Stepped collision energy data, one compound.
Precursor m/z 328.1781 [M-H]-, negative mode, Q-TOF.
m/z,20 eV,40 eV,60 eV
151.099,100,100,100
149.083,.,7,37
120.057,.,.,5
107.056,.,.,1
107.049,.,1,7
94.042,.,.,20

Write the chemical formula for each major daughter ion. 151.099 C7H11N4-, 149.083 C7H9N4-, 94.042 C4H4N3-. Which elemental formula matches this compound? C17H23N5O2. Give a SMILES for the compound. CCOc1ccccc1CNC(=O)N1CCC(c2nnc[nH]2)CC1.
